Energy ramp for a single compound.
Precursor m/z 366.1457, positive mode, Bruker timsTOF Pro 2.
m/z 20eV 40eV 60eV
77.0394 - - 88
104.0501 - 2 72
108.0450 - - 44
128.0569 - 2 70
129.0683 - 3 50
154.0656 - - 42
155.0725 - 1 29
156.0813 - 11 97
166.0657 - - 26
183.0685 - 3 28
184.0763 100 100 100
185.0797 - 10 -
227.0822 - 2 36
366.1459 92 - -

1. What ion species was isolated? [M+H]+
2. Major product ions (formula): 227.0822 C13H11N2O2+, 184.0763 C12H10NO+, 183.0685 C12H9NO+, 166.0657 C12H8N+, 156.0813 C11H10N+, 154.0656 C11H8N+, 128.0569 C5H8N2O2+, 108.0450 C6H6NO+
3. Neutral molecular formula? C20H19N3O4
4. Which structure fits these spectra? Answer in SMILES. O=C(NCc1ccc(Oc2ccccc2)nc1)c1ncoc1C1CCCO1
